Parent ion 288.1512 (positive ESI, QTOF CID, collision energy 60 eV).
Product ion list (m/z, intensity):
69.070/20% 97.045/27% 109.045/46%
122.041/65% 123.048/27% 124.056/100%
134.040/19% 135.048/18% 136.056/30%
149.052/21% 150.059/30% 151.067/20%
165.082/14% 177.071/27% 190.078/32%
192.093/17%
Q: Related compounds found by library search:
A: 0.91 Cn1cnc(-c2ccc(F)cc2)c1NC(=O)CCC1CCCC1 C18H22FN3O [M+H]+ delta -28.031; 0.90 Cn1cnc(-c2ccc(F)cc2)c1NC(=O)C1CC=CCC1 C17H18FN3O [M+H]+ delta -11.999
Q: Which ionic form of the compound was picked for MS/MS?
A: [M+H]+
Q: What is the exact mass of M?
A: 287.1434
Q: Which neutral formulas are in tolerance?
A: C16H18FN3O (+1.9 ppm), C15H23ClFNO (-4.5 ppm), C11H24F2NO3P (-7.9 ppm); 17 CHNOPSFCl formulas within 10 ppm
Q: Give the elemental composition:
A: C16H18FN3O
Q: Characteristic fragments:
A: 109.045 = fluorobenzyl
Q: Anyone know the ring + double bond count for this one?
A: 9
Q: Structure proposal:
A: Cn1cnc(-c2ccc(F)cc2)c1NC(=O)C1CCCC1
